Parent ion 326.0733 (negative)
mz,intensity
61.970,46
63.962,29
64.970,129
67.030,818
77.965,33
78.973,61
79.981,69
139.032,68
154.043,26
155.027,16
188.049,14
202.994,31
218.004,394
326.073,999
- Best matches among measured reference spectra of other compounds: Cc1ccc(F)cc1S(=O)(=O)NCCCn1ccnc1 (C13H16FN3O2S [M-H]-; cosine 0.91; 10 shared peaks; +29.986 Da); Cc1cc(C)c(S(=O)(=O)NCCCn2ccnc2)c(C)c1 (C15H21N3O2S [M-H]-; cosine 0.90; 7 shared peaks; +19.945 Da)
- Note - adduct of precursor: [M-H]-
- Monoisotopic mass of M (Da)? 327.0808
- Which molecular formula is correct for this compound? C14H18ClN3O2S
- What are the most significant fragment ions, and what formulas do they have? 218.004 C8H9ClNO2S-; 67.030 C3H3N2-; 64.970 HO2S-
- What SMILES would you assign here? Cc1cc(S(=O)(=O)NCCCn2ccnc2)c(C)cc1Cl
- Instrument: Orbitrap ID-X, MSn scans merged into one pseudo-MS2
- Which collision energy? NCE 20/40/45/60 merged
